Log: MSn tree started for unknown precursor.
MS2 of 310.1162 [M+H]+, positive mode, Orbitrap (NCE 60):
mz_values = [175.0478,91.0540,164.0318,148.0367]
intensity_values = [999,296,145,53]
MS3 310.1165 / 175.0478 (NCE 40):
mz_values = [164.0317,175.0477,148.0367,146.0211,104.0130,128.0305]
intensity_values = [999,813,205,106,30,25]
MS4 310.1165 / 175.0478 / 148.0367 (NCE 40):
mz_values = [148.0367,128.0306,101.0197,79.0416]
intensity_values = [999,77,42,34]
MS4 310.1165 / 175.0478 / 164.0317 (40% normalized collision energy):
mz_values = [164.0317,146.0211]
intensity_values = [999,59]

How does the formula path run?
C15H15F3N3O+, minus C8H9NO gives C7H6F3N2+, minus CHN gives C6H5F3N+
FORMULA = C15H14F3N3O
SMILES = O=C(CNc1ccc(C(F)(F)F)cn1)NCc1ccccc1
